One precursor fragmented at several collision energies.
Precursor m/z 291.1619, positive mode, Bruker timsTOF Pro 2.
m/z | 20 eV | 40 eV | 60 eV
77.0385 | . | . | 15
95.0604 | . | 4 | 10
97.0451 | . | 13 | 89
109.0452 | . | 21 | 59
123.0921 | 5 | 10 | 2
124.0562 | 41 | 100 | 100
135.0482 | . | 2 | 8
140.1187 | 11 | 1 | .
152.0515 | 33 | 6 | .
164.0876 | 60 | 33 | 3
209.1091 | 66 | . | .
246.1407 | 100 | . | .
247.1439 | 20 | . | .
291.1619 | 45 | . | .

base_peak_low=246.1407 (C14H17FN3+); base_peak_high=124.0562 (C7H7FN+)
1. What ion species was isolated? [M+H]+
2. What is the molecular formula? C15H19FN4O
3. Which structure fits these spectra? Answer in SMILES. Cc1cnn(CC(C)NC(C(N)=O)c2ccc(F)cc2)c1
